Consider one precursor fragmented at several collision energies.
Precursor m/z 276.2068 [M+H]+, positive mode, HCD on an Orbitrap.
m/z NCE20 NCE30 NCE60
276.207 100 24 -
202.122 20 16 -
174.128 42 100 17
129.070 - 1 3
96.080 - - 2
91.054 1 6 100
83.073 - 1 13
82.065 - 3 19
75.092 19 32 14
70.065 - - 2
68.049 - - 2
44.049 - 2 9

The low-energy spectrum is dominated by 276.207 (C16H26N3O+), the high-energy spectrum by 91.054 (C7H7+).
- Note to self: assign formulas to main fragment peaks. 202.122 C13H16NO+; 174.128 C12H16N+; 91.054 C7H7+; 83.073 C5H9N+; 82.065 C5H8N+; 75.092 C3H11N2+
- Neutral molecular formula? C16H25N3O
- Please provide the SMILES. CN(C)N(C)C(=O)C1(Cc2ccccc2)CCCNC1
